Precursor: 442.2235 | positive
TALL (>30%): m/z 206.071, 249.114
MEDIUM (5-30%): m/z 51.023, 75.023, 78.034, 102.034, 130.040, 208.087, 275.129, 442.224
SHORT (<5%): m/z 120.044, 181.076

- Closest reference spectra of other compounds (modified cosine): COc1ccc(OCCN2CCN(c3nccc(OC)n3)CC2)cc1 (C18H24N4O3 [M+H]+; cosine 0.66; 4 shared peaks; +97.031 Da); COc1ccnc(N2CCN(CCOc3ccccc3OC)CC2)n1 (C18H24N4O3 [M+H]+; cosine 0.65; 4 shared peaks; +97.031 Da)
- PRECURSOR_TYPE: [M+H]+
- Molecular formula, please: C26H27N5O2
- Fragmentation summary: 275.129 C17H15N4+, 249.114 C15H13N4+, 208.087 C13H10N3+, 206.071 C13H8N3+, 78.034 C5H4N+
- Molecular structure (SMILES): OC(COc1ccccc1)CN1CCN(c2nc(-c3cccnc3)nc3ccccc23)CC1
- Instrument: Orbitrap ID-X, MSn scans merged into one pseudo-MS2
- CE: stepped or merged NCE 20/40/45/60
